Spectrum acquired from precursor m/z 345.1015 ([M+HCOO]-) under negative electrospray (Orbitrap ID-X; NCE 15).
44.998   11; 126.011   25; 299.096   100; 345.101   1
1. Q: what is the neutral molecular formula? C17H17ClN2O
2. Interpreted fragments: 299.096 C17H16ClN2O-; 126.011 C6H5ClN-
3. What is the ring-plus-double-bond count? 10
4. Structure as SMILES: O=C(Nc1ccc(Cl)cc1)NC1CCCc2ccccc21
